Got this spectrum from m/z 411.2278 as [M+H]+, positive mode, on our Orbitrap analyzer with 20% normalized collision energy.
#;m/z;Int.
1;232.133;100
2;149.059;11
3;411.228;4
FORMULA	C24H30N2O4
PRECURSOR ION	C24H31N2O4+
SMILES	c1(C)cc(OC)ccc1C(=O)N1CCCC1COc1ccc(C(=O)NC(C)C)cc1
NAME	4-{[1-(4-METHOXY-2-METHYLBENZOYL)PYRROLIDIN-2-YL]METHOXY}-N-(PROPAN-2-YL)BENZAMIDE
